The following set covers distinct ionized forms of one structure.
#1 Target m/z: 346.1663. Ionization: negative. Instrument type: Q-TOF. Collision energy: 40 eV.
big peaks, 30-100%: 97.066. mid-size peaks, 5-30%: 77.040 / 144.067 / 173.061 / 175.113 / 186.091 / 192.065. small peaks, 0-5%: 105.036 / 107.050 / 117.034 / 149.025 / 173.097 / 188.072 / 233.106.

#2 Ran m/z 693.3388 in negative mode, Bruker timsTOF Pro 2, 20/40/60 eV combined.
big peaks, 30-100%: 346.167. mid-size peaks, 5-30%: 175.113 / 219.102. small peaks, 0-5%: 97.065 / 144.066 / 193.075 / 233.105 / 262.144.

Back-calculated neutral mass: 347.1736 from 346.1663 as [M-H]-, 347.1730 from 693.3388 as [2M-H]-.
{"formula": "C19H25NO5", "fragments": "from the [M-H]- precursor, 175.113 C12H15O-; 173.061 C11H9O2-; 144.067 C6H10NO3-; 97.066 C6H9O-; 77.040 C6H5-", "smiles": "O=C(O)CC1CN(C(=O)C(OC2CCCC2)c2ccccc2)CCO1"}
